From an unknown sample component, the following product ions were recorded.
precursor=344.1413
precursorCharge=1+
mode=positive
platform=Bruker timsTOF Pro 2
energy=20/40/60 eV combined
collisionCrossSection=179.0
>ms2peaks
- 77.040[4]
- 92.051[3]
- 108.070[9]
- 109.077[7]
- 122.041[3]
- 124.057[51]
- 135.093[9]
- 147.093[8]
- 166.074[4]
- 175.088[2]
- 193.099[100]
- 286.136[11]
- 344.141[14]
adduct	[M+H]+
neutral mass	343.1332
precursor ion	C18H19FN3O3+
fragments	286.136 C16H17FN3O+, 124.057 C7H7FN+
formula	C18H18FN3O3
rdbe	11
groups	amide; lactam; alcohol; aniline nitrogen; benzene ring; aryl fluoride
smiles	c1cccc(N2CCC(Nc3cccc(NC(=O)CO)c3)C2=O)c1F
